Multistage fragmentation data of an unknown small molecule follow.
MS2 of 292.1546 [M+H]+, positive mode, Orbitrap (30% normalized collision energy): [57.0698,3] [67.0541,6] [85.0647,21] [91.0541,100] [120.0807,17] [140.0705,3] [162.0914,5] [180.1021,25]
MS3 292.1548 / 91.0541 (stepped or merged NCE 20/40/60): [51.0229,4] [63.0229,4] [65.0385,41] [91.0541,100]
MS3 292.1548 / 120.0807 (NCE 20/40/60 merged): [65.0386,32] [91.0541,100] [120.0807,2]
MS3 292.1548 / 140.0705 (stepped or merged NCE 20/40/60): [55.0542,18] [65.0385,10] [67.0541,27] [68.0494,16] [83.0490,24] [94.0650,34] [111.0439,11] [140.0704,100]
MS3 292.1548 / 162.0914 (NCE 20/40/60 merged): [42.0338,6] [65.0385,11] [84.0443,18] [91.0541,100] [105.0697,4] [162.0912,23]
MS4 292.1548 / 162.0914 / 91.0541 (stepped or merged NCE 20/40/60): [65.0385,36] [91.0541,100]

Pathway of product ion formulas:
C16H22NO4+, minus C9H15NO4 gives C7H7+
C16H22NO4+, minus C8H12O4 gives C8H10N+
C16H22NO4+, minus C9H12O2 gives C7H10NO2+
C16H22NO4+, minus C6H10O3 gives C10H12NO+, minus C3H5NO gives C7H7+
- What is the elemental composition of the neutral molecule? C16H21NO4
- Annotated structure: O=C(O)CCN(Cc1ccccc1)C(=O)C1CCOCC1
